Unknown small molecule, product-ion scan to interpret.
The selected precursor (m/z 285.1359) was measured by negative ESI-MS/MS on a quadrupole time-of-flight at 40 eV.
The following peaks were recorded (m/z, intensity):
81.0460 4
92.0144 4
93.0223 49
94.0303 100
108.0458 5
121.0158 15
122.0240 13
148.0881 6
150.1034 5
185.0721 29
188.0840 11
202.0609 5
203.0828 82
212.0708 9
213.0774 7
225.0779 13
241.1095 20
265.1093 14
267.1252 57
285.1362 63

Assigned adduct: [M-H]-. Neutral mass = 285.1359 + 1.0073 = 286.1432 Da.
Got 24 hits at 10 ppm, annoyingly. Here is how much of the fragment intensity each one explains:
C15H18N4O2 +0.7 ppm, 97%
C12H19FN4O3 -3.3 ppm, 67%
C10H19ClN8 +3.7 ppm, 83%
C13H23N2O3P -5.1 ppm, 71%
C8H15FN10O +6.1 ppm, 97%
Equal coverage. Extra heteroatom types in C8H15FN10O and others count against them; C15H18N4O2 stands (+0.7 ppm, RDBE 9).
Product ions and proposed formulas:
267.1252 C15H15N4O-, loss of water (H2O)
241.1095 C13H13N4O-, loss of C2H4O
203.0828 C11H11N2O2-, loss of C4H6N2
185.0721 C11H9N2O-, loss of C4H8N2O
94.0303 C5H4NO-, loss of C10H13N3O
Fragment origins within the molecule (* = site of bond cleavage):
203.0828 *C1CCCCN1C(=O)c1ccc[nH]c1=O
94.0303 *c1ccc[nH]c1=O
Annotated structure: 3-[2-(1-methyl-1H-pyrazol-5-yl)piperidine-1-carbonyl]pyridin-2-ol (C15H18N4O2), C1CCCC(c2ccnn2C)N1C(=O)c1ccc[nH]c1=O
